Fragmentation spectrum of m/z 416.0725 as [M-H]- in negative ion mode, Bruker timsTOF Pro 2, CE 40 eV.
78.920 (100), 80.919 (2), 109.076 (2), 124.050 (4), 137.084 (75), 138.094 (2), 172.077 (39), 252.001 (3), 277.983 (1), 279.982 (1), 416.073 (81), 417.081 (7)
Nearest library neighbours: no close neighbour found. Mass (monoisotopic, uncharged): 417.0800. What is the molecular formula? C18H20BrN5O2. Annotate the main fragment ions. 172.077 C11H10NO-; 137.084 C6H9N4-; 78.920 Br-. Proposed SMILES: C1CCN(C(=O)c2ccc(Br)cc2)C1C(=O)Nc1nnc2n1CCCC2. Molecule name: 1-(4-bromobenzoyl)-N-{5H,6H,7H,8H-[1,2,4]triazolo[4,3-a]pyridin-3-yl}pyrrolidine-2-carboxamide.
